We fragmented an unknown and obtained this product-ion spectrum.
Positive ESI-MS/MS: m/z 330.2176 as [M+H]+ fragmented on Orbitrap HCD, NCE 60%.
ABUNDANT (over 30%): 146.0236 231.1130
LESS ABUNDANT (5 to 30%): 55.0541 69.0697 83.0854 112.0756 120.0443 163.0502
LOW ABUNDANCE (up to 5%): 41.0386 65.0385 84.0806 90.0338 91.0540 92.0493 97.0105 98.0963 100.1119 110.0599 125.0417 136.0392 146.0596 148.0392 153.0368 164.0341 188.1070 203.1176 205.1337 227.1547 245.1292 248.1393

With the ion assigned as [M+H]+, the free molecule has mass 330.2176 - 1.0073 = 329.2103.
We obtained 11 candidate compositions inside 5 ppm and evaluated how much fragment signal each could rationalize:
C19H27N3O2 0.0 ppm, 98%
C10H29FN7O2P -0.3 ppm, 35%
C11H29ClFN7O -0.9 ppm, 62%
C12H27N9S -2.1 ppm, 38%
C14H30F3N3S -2.8 ppm, 34%
Fragments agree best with C19H27N3O2, which has 8 rings plus double bonds and a 0.0 ppm error.
My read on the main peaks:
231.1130 C13H15N2O2+, loss of C6H13N
163.0502 C8H7N2O2+, loss of C11H21N
146.0236 C8H4NO2+, loss of C11H24N2
120.0443 C7H6NO+, loss of C12H22N2O
55.0541 C4H7+, loss of C15H21N3O2
Which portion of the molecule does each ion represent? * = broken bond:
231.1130 *C(=O)Nc1cccc(C(=O)N2CCCCC2)c1
163.0502 *NC(=O)Nc1cccc(C(*)=O)c1
146.0236 *C(=O)Nc1cccc(C(*)=O)c1
Answer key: N-cyclohexyl-N'-[3-(1-piperidinylcarbonyl)phenyl]urea (C19H27N3O2); SMILES O=C(Nc1cccc(C(=O)N2CCCCC2)c1)NC1CCCCC1
